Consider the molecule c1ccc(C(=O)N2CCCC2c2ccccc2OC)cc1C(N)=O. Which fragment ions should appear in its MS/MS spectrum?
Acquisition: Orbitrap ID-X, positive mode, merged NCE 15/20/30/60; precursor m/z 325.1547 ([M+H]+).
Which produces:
Less abundant [5 to 30%]: 161.0962; 325.1552; 120.0441; 138.0547; 91.0539 | Abundant [over 30%]: 217.0976; 148.0393; 92.0492
